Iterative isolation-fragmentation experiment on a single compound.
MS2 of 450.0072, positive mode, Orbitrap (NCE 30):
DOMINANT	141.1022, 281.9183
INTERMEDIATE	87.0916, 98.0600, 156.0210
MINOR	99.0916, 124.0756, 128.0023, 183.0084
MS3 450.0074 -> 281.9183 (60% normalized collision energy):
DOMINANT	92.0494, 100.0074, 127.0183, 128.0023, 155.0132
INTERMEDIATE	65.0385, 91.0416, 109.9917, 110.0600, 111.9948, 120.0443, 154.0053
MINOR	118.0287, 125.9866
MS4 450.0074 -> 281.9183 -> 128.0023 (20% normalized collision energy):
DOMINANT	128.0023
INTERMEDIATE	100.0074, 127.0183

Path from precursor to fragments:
C15H18ClIN3O3+ -(C8H12N2O2)-> C7H6ClINO+ -(CHIN)-> C6H5ClO+
PRECURSOR_TYPE: [M+H]+
What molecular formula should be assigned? C15H17ClIN3O3
Structure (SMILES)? C=CC(=O)N1CCN(C(=O)CNc2cc(I)c(Cl)cc2O)CC1
Name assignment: K-Ras(G12C) inhibitor 12
